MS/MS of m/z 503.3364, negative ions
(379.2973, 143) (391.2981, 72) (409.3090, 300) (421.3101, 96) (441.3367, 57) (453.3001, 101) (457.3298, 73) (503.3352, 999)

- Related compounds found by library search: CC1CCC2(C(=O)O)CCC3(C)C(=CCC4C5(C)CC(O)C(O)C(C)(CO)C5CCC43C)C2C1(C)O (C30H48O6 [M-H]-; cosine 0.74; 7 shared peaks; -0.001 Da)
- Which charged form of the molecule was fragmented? [M-H]-
- Which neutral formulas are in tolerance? C26H49F5OS (+2.5 ppm), C30H48O6 (-2.8 ppm), C28H48ClF3N2 (-4.2 ppm); 36 CHNOPSFCl formulas within 5 ppm
- What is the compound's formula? C30H48O6
- Major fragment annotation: 453.3001 C29H41O4-, 409.3090 C28H41O2-, 379.2973 C27H39O-
- State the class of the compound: Lipids and lipid-like molecules > Prenol lipids > Triterpenoids
- Compound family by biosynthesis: Terpenoids > Triterpenoids > Oleanane triterpenoids
- Give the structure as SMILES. CC1(C)CCC2(C(=O)O)CCC3(C)C(=CCC4C5(C)CC(O)C(O)C(C)(CO)C5CCC43C)C2C1O
- Title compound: arjungenin
- Detected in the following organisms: Vochysia divergens, Terminalia engleri and others
- Which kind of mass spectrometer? Orbitrap ID-X
- CE: stepped or merged NCE 20/45/60
